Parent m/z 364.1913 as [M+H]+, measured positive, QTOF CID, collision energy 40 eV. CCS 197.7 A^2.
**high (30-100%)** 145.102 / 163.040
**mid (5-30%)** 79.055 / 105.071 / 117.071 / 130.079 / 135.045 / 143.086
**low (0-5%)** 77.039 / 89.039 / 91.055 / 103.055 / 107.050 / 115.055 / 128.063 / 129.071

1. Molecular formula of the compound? C23H25NO3
2. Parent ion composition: C23H26NO3+
3. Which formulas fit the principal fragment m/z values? 163.040 C9H7O3+; 145.102 C11H13+; 143.086 C11H11+; 135.045 C8H7O2+; 130.079 C10H10+; 117.071 C9H9+; 105.071 C8H9+; 79.055 C6H7+
4. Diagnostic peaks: 91.055 = benzyl/tropylium
5. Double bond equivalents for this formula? 12
6. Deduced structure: Cc1ccccc1C1CC(N(C(=O)c2ccc(CC(=O)O)cc2)C2CC2)C1
7. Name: 2-(4-{cyclopropyl[3-(2-methylphenyl)cyclobutyl]carbamoyl}phenyl)acetic acid
